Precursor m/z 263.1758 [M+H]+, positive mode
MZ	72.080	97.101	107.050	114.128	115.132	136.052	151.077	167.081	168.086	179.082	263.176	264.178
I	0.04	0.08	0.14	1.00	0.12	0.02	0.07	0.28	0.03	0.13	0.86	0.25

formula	C15H22N2O2
smiles	CC(C)C1(CNC(=O)NCc2cccc(O)c2)CC1
instrument	Bruker timsTOF Pro 2
collision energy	20 eV
ccs	162.5
